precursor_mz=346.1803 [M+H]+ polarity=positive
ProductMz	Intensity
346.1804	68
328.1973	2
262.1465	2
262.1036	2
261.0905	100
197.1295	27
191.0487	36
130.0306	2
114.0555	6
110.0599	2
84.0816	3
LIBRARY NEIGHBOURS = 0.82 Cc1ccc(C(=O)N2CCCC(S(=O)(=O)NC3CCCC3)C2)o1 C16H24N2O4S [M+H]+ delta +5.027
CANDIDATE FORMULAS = C10H22F3N7O3 (-1.7 ppm), C15H27N3O4S (+2.3 ppm), C16H20FN7O (+4.9 ppm), C15H28ClN5S (-6.9 ppm), C14H30F2NO2PS (+7.9 ppm); 47 CHNOPSFCl formulas within 10 ppm
FORMULA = C15H27N3O4S
PRECURSOR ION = C15H28N3O4S+
FRAGMENTS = 261.0905 C10H17N2O4S+, 197.1295 C10H17N2O2+, 191.0487 C6H11N2O3S+, 114.0555 C5H8NO2+
RDBE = 4
GROUPS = sulfonamide; urea; piperidine; morpholine
SMILES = O=C(N1CCOCC1)N1CCCC(S(=O)(=O)NC2CCCC2)C1
INSTRUMENT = Bruker timsTOF Pro 2
COLLISION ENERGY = 20 eV
CCS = 180.8
